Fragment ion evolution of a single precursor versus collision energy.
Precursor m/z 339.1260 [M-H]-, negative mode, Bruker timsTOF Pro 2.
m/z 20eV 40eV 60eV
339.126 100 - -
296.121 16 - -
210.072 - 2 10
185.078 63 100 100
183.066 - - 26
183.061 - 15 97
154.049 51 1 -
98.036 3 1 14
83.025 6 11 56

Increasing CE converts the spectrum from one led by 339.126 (C18H16FN4O2-) to one led by 185.078 (C13H10F-).
Peak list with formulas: 210.072 C14H9FN-; 185.078 C13H10F-; 183.061 C13H8F-; 154.049 C5H6N4O2-; 98.036 C3H4N3O-; 83.025 C3H3N2O-. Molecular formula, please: C18H17FN4O2. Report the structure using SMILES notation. Cc1nc(CNC(=O)NC(c2ccccc2)c2cccc(F)c2)no1.
